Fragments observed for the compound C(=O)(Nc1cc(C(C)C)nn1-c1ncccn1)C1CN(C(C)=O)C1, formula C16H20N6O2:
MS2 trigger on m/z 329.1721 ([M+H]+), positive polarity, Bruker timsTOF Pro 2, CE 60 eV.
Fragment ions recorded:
**5–30 %** 174.0773 [C8H8N5+], 146.0720 [C8H8N3+], 117.0450, 96.0560, 95.0487, 79.0295 [C4H3N2+]
**> 30 %** 204.1249 [C10H14N5+], 188.0946 [C9H10N5+], 162.1026 [C9H12N3+], 162.0781 [C7H8N5+], 145.0518 [C7H5N4+]
